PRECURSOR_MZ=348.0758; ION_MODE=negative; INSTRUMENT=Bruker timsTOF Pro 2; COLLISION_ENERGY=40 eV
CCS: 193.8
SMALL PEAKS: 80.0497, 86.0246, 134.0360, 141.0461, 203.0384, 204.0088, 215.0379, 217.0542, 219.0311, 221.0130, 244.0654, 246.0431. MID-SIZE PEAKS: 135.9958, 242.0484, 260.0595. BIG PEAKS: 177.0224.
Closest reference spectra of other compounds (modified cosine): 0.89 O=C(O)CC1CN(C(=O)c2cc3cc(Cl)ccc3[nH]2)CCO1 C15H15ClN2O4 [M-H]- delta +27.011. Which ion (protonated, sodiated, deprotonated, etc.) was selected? [M-H]-. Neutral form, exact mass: 349.0829. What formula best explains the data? C16H16ClN3O4. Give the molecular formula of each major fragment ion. 260.0595 C13H11ClN3O-; 242.0484 C13H9ClN3-; 177.0224 C9H6ClN2-. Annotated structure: O=C(O)CC1CN(C(=O)c2cc(-c3ccc(Cl)cc3)n[nH]2)CCO1.
